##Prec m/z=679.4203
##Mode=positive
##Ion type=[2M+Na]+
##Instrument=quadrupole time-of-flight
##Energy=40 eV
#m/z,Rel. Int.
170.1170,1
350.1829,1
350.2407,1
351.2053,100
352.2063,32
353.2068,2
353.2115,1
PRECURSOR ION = C40H56N4NaO4+
FRAGMENTS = 351.2053 C20H28N2NaO2+
FORMULA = C20H28N2O2
RDBE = 8
GROUPS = amide; benzene ring; pyrrolidine
SMILES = C1CCC(C2CCCN2C(=O)c2cccc(C(=O)N(C)CC)c2)C1
